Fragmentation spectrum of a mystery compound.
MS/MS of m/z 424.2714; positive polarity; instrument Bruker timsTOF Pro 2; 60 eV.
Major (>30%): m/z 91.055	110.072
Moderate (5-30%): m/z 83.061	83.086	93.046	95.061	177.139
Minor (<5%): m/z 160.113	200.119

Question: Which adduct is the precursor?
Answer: [M+H]+
Question: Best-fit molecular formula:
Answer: C24H33N5O2
Question: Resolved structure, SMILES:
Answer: C1C(NC(=O)C(Cc2c[nH]cn2)NC(=O)C2CCCCC2)CCN1Cc1ccccc1
Question: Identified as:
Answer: N-(1-benzylpyrrolidin-3-yl)-2-(cyclohexylformamido)-3-(1H-imidazol-4-yl)propanamide
